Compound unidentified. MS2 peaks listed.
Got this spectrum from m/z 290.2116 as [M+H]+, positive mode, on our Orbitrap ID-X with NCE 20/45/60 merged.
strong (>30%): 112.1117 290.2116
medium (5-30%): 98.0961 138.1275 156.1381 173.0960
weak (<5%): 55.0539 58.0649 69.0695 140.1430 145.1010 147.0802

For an [M+H]+ ion, the uncharged species has mass 290.2116 - 1.0073 = 289.2043 Da.
Exam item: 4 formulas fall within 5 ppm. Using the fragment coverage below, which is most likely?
C18H27NO2 +0.5 ppm, 100%
C11H27N7S -1.9 ppm, 75%
C15H28FNO3 -3.5 ppm, 88%
C13H28ClN5 +3.5 ppm, 84%
Formula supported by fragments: C18H27NO2, +0.5 ppm, RDBE 6.
The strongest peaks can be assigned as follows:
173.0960 C12H13O+, loss of C6H15NO
156.1381 C9H18NO+, loss of C9H10O
138.1275 C9H16N+, loss of C9H12O2
112.1117 C7H14N+, loss of C11H14O2
98.0961 C6H12N+, loss of C12H16O2
Result: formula C18H27NO2, SMILES C(C(O)COc1ccc2c(c1)CCC2)N1CCCC(C)C1
